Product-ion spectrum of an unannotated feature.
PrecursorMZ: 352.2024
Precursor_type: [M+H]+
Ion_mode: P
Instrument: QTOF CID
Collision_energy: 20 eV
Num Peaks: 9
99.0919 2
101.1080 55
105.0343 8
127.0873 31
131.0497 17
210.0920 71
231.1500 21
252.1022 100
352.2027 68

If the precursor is [M+H]+, then M = 352.2024 - 1.0073 = 351.1951 Da.
How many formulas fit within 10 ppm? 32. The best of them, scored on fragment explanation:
C21H25N3O2 +1.3 ppm, 100%
C11H23F2N9O2 +2.4 ppm, 92%
C16H26ClN7 +3.7 ppm, 90%
Best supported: C21H25N3O2, mass error +1.3 ppm, RDBE 11.
Working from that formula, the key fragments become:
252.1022 C16H14NO2+, loss of C5H12N2
231.1500 C14H19N2O+, loss of C7H7NO
210.0920 C14H12NO+, loss of C7H14N2O
127.0873 C6H11N2O+, loss of C15H15NO
101.1080 C5H13N2+, loss of C16H13NO2
Portions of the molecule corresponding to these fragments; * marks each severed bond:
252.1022 *C(=O)CC(NC(=O)c1ccccc1)c1ccccc1
231.1500 *C(CC(=O)N1CCN(C)CC1)c1ccccc1
210.0920 *C(NC(=O)c1ccccc1)c1ccccc1
127.0873 *C(=O)N1CCN(C)CC1
Answer: N-[3-(4-methylpiperazin-1-yl)-3-oxo-1-phenylpropyl]benzamide; C21H25N3O2; CN1CCN(C(=O)CC(NC(=O)c2ccccc2)c2ccccc2)CC1
